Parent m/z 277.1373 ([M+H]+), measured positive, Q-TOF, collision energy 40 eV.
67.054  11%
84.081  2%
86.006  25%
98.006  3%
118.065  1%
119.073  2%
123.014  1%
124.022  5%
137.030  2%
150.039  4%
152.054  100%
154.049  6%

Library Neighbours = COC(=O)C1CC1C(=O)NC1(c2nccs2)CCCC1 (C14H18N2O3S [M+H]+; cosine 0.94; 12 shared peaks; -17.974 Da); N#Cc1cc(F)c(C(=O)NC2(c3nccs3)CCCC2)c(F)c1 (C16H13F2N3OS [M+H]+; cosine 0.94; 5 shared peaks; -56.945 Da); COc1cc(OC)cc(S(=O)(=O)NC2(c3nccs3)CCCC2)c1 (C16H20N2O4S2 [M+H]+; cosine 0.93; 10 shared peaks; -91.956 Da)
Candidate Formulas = C15H20N2OS (+1.4 ppm), C10H15F3N6 (-3.6 ppm), C7H16F4N6O (-7.8 ppm), C7H19ClF2N6O (+8.4 ppm), C6H19F2N6O2P (+9.1 ppm); 22 CHNOPSFCl formulas within 10 ppm
Formula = C15H20N2OS
Precursor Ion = C15H21N2OS+
Smiles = O=C(CC1C=CCC1)NC1(c2nccs2)CCCC1
Name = 2-(cyclopent-2-en-1-yl)-N-[1-(1,3-thiazol-2-yl)cyclopentyl]acetamide
